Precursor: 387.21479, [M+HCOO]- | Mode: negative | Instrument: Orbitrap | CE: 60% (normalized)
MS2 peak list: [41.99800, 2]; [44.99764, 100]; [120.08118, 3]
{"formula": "C18H26N6O", "diagnostic_ions": "41.99800 = cyanate", "rdbe": "9", "groups": "urea, benzene ring, pyrimidine", "smiles": "Cc1cc(N(C)C)nc(NCCNC(=O)Nc2ccc(C)c(C)c2)n1"}
